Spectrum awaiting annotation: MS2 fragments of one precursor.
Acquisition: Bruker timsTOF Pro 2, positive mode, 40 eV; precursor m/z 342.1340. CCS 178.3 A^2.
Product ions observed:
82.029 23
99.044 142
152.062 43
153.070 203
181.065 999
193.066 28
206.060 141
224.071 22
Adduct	[M+H]+
Formula	C19H19NO5
Smiles	c1ccc(-c2ccccc2C(=O)NCC2COCCO2)c(C(=O)O)c1
